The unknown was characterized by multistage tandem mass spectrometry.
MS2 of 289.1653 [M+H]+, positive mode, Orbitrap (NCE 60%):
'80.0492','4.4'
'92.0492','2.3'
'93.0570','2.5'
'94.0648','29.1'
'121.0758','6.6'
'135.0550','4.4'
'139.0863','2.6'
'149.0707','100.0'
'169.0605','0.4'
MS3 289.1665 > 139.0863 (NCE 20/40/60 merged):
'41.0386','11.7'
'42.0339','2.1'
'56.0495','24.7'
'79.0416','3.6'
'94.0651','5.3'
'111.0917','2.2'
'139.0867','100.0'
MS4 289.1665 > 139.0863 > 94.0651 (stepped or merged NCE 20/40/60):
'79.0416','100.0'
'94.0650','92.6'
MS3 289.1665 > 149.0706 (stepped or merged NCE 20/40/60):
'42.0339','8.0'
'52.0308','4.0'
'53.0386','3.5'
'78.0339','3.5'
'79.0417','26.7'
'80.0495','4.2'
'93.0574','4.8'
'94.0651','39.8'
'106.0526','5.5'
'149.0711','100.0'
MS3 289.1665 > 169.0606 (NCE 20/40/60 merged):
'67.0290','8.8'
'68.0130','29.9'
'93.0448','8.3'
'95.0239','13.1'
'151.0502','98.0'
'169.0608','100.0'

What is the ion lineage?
C15H21N4O2+ -(C8H10N2O)-> C7H11N2O+ -(CH3NO)-> C6H8N+
C15H21N4O2+ -(C7H12N2O)-> C8H9N2O+
FORMULA	C15H20N4O2
SMILES	CN(C)c1ccc(C(=O)N2CCN(C3CC3)C(=O)C2)cn1
